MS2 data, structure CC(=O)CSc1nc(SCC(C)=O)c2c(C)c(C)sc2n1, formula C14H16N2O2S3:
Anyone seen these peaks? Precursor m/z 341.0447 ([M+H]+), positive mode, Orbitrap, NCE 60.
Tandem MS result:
strong (>30%): 209.020 [C9H9N2S2+] 223.036 [C10H11N2S2+] 240.992 [C9H9N2S3+]
medium (5-30%): 182.009 208.012 [C9H8N2S2+] 222.028 [C10H10N2S2+] 226.977 [C8H7N2S3+] 265.046
